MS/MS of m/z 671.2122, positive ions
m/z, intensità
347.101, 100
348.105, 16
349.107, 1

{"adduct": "[2M+Na]+", "formula": "C18H16N2O4", "precursor_ion": "C36H32N4NaO8+", "fragments": "347.101 C18H16N2NaO4+", "instrument": "Bruker timsTOF Pro 2", "collision_energy": "40 eV", "ccs": "247.9"}
